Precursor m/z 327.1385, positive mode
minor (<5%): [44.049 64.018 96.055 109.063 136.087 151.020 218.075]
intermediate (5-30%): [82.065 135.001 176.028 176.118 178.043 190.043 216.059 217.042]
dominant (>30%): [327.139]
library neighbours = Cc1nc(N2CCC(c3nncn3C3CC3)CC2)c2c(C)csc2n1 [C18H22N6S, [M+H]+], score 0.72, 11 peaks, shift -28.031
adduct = [M+H]+
candidate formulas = C16H18N6S (-0.4 ppm), C15H20ClFN4O (+0.8 ppm), C15H19F5O2 (+2.2 ppm), C15H28ClFS2 (+2.2 ppm); 29 CHNOPSFCl formulas within 5 ppm
formula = C16H18N6S
fragments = 216.059 C11H10N3S+, 190.043 C9H8N3S+, 178.043 C8H8N3S+
groups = piperidine, thiophene, pyrimidine
smiles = c12ncnc(N3CCC(c4nncn4C4CC4)CC3)c1ccs2
instrument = Orbitrap ID-X, MSn scans merged into one pseudo-MS2
collision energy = NCE 20/40/45/60 merged
